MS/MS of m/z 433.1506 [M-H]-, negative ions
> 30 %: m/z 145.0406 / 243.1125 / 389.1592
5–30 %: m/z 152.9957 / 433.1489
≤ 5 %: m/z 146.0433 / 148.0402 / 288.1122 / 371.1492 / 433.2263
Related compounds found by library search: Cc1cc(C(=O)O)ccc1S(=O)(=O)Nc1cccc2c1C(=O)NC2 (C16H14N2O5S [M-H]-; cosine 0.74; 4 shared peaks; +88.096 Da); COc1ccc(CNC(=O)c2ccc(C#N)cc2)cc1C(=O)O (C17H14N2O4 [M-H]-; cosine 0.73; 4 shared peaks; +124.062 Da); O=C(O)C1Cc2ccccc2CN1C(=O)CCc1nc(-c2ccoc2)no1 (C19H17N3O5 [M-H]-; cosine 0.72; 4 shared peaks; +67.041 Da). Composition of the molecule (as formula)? C23H22N4O5. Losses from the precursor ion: CO2 (carbon dioxide) to 389.1592. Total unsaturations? 15. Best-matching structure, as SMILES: CC1(C)NC2N(C1=O)c1ccccc1C2(O)CC(C(=O)O)n1cnc2ccccc2c1=O. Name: Tryptoquivaline Q. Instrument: Orbitrap ID-X. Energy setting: 20% (normalized).
